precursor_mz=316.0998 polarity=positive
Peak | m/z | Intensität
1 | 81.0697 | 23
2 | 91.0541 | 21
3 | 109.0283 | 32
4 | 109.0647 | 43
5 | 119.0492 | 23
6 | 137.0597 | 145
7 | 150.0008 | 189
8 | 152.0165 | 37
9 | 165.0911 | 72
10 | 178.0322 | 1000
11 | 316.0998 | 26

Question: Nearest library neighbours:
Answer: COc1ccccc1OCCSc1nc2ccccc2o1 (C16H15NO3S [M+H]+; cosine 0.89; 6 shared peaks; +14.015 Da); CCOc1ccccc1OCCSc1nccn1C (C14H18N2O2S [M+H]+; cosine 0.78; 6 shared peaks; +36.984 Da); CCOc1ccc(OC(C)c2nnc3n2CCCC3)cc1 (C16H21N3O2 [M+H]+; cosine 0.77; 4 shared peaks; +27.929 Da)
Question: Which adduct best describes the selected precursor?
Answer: [M+H]+
Question: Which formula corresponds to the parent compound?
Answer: C17H17NO3S
Question: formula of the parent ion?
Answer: C17H18NO3S+
Question: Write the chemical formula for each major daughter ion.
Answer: 178.0322 C9H8NOS+, 165.0911 C10H13O2+, 152.0165 C7H6NOS+, 150.0008 C7H4NOS+, 137.0597 C8H9O2+, 109.0647 C7H9O+, 109.0283 C6H5O2+
Question: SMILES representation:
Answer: CCOc1ccc(OCCSc2nc3ccccc3o2)cc1
Question: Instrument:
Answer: Orbitrap ID-X
Question: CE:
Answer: 30% (normalized)
